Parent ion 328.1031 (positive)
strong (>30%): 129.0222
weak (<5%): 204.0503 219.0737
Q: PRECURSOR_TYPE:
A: [M+H]+
Q: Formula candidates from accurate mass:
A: C13H15F2N5OS (-2.2 ppm), C15H16ClF2N3O (+2.5 ppm), C14H16F2N3O2P (+3.1 ppm), C10H18F5NO3S (+9.4 ppm), C14H24Cl2FNS (-9.9 ppm); 60 CHNOPSFCl formulas within 10 ppm
Q: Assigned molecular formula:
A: C15H16ClF2N3O
Q: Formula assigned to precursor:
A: C15H17ClF2N3O+
Q: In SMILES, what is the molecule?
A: Cn1ncc(Cl)c1CN1CCOC(c2ccc(F)cc2F)C1
Q: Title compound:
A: 4-[(4-chloro-1-methyl-1H-pyrazol-5-yl)methyl]-2-(2,4-difluorophenyl)morpholine
Q: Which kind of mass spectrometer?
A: Bruker timsTOF Pro 2
Q: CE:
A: 40 eV
Q: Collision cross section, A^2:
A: 171.0
